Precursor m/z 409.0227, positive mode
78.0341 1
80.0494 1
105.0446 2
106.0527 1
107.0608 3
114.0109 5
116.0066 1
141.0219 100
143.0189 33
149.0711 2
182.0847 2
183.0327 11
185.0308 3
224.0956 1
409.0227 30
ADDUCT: [M+H]+
FORMULA: C15H12ClF3N2O4S
PRECURSOR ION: C15H13ClF3N2O4S+
FRAGMENTS: 107.0608 C6H7N2+
SMILES: CC(=O)Nc1ccc(NS(=O)(=O)c2cccc(OC(F)(F)F)c2)cc1Cl
INSTRUMENT: Bruker timsTOF Pro 2
COLLISION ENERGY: 20/40/60 eV combined
CCS: 182.7
